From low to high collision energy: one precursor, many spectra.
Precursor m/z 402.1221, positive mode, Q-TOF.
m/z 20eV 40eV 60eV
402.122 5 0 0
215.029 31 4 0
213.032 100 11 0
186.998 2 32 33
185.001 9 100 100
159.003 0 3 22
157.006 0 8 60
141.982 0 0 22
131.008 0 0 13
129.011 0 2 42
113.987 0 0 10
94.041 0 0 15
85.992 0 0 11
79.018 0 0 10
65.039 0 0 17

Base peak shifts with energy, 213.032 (C10H10ClO3+) first, then 185.001 (C8H6ClO3+) at the top of the ramp.
Question: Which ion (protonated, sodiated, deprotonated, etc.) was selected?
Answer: [M+H]+
Question: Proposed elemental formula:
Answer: C20H20ClN3O4
Question: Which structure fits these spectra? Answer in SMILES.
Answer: CCOc1c(Cl)cc(C(=O)NC(C)c2noc(-c3ccccc3)n2)cc1OC
